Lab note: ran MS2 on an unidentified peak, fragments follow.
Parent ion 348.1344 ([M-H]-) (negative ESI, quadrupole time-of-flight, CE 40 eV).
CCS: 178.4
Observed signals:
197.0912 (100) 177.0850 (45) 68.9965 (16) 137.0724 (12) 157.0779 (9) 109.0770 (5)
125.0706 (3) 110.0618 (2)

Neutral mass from [M-H]-: 348.1344 + 1.0073 = 349.1417 Da.
64 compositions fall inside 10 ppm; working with C15H19F4N3O2 (+1.0 ppm; RDBE 6).
Product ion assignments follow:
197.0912 C7H12F3N2O-, loss of C8H6FNO
177.0850 C7H11F2N2O-, loss of C8H7F2NO
157.0779 C7H10FN2O-, loss of C8H8F3NO
137.0724 C7H9N2O-, loss of C8H9F4NO
125.0706 C6H9N2O-, loss of C9H9F4NO
109.0770 C6H9N2-, loss of C9H9F4NO2
68.9965 CF3-, loss of C14H18FN3O2
Possible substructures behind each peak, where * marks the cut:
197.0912 *NC(CCC)C(=O)NCC(F)(F)F
68.9965 *C(F)(F)F
Assigned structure CCCC(NC(=O)NCc1ccc(F)cc1)C(=O)NCC(F)(F)F; molecular formula C15H19F4N3O2.
